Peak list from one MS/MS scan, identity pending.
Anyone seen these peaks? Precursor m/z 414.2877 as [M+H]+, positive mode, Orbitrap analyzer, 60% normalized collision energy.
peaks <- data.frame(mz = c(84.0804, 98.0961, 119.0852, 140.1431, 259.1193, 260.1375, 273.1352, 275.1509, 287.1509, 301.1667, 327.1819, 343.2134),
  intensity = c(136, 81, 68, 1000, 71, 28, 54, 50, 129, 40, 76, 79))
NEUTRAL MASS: 413.2791
PRECURSOR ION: C23H36N5O2+
FRAGMENTS: 287.1509 C15H19N4O2+, 140.1431 C9H18N+, 84.0804 C5H10N+
FORMULA: C23H35N5O2
RDBE: 9
GROUPS: methoxy, tertiary amine, benzene ring, pyrrolidine, pyrimidine
SMILES: COc1cc2nc(N3CCCC3)nc(NCCCCCN3CCCC3)c2cc1OC
